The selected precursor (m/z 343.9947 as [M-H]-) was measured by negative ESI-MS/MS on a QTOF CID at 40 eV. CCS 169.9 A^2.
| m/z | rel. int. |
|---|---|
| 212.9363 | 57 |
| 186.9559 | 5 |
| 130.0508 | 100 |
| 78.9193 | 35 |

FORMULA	C13H13BrFNO4
FRAGMENTS	212.9363 C8H3BrFO-; 186.9559 C7H5BrF-; 130.0508 C5H8NO3-; 78.9193 Br-
GROUPS	carboxylic acid, amide, benzene ring, morpholine, aryl fluoride, aryl bromide
SMILES	O=C(O)C1COCCN1C(=O)Cc1ccc(F)c(Br)c1
NAME	4-[2-(3-bromo-4-fluorophenyl)acetyl]morpholine-3-carboxylic acid
